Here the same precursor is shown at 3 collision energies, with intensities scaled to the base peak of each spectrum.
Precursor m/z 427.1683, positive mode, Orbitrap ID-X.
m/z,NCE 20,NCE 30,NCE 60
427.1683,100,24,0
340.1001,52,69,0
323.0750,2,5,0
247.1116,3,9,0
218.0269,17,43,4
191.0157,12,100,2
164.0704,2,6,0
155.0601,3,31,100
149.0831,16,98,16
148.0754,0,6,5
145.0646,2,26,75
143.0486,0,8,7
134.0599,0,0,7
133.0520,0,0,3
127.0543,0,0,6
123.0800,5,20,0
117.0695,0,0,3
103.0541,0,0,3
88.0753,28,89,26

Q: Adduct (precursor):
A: [M+H]+
Q: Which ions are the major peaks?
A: 340.1001 C19H18NO3S+, 218.0269 C11H8NO2S+, 191.0157 C10H7O2S+, 149.0831 C9H11NO+, 145.0646 C10H9O+, 123.0800 C8H11O+, 88.0753 C4H10NO+
Q: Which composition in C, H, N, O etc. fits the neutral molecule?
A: C23H26N2O4S
Q: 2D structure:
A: COc1cccc(C(CNS(=O)(=O)c2cccc3ccccc23)N2CCOCC2)c1
